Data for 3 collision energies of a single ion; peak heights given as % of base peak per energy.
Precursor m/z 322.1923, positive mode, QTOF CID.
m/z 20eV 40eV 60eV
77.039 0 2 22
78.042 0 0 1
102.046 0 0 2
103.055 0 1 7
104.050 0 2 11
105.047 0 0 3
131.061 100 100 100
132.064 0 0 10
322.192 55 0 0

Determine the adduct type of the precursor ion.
[M+H]+
Identify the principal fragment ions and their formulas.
131.061 C8H7N2+; 77.039 C6H5+
Formula:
C20H23N3O
Annotated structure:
c1ccc(C2(CNCc3cccc4cn[nH]c34)CCOCC2)cc1
